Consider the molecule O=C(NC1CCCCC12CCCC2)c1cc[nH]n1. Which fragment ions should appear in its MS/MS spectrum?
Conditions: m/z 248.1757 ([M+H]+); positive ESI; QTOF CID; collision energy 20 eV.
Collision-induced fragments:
(81.0705, 0.21) [C6H9+]
(95.0245, 0.61) [C4H3N2O+]
(95.0861, 0.09) [C7H11+]
(112.0509, 1.00) [C4H6N3O+]
(137.1330, 0.13) [C10H17+]
(248.1765, 0.16) [C14H22N3O+]
CCS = 160.0
